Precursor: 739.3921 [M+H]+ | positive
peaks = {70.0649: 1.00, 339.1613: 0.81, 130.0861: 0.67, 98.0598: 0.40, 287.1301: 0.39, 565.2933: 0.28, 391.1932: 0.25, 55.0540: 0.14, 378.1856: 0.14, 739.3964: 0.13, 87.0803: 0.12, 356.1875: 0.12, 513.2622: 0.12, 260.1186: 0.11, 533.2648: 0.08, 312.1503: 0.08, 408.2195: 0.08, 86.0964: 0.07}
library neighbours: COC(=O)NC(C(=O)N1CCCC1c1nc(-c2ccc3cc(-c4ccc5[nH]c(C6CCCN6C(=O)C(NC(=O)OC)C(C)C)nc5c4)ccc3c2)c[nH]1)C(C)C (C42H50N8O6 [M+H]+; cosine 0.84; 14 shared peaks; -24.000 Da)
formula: C40H50N8O6
fragments: 565.2933 C33H37N6O3+; 391.1932 C26H23N4+; 339.1613 C22H19N4+; 287.1301 C18H15N4+; 130.0861 C6H12NO2+; 98.0598 C5H8NO+; 70.0649 C4H8N+; 55.0540 C4H7+
class: Carboxylic acids and derivatives / Amino acids, peptides, and analogues
groups: amide; methoxy; carbamate; benzene ring; pyrrolidine; imidazole
smiles: COC(=O)NC(C(=O)N1CCCC1c1ncc(-c2ccc(-c3ccc(-c4cnc(C5CCCN5C(=O)C(NC(=O)OC)C(C)C)[nH]4)cc3)cc2)[nH]1)C(C)C
name: Daclatasvir
instrument: Orbitrap ID-X
collision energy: merged NCE 20/45/60
